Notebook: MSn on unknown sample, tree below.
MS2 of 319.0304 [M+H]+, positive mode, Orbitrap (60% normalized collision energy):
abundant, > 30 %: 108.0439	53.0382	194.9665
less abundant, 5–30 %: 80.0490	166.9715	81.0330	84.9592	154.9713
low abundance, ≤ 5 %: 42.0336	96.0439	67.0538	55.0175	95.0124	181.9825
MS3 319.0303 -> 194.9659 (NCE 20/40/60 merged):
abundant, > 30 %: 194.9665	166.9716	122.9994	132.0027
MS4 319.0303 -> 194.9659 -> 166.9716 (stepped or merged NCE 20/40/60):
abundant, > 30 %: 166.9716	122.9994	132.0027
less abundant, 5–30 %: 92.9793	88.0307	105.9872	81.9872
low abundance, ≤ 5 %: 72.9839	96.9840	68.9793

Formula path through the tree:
C15H12ClN2O2S+ -(C6H8N2O)-> C9H4ClOS+ -(CO)-> C8H4ClS+
Neutral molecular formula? C15H11ClN2O2S. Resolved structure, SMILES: CC(=NNC(=O)c1sc2ccccc2c1Cl)c1ccco1. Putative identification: 3-chloro-N'-[1-(2-furyl)ethylidene]-1-benzothiophene-2-carbohydrazide.
